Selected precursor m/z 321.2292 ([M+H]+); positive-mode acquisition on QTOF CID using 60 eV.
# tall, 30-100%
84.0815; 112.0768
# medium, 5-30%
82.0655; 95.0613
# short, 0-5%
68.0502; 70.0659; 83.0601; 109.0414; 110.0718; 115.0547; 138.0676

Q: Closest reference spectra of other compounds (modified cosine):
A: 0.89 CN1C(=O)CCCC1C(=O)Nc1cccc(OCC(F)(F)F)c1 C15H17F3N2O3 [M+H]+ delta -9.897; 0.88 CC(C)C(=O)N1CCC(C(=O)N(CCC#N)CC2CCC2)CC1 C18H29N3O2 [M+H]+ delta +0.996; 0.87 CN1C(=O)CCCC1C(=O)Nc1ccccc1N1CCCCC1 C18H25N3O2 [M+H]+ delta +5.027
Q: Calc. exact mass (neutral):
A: 320.2212
Q: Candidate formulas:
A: C10H28N10S (0.0 ppm), C17H28N4O2 (+2.2 ppm), C16H32O6 (+6.4 ppm), C10H25FN10O (+7.0 ppm); 12 CHNOPSFCl formulas within 10 ppm
Q: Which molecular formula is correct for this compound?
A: C17H28N4O2
Q: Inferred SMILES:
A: CCc1c(NC(=O)C2CCCC(=O)N2C)cnn1C(CC)CC
Q: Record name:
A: N-[5-ethyl-1-(pentan-3-yl)-1H-pyrazol-4-yl]-1-methyl-6-oxopiperidine-2-carboxamide
